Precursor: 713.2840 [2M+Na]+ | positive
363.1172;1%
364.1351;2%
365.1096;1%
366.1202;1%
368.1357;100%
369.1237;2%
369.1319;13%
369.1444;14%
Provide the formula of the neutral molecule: C21H19N3O2. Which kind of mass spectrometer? Bruker timsTOF Pro 2. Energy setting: 20/40/60 eV combined. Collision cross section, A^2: 263.5.
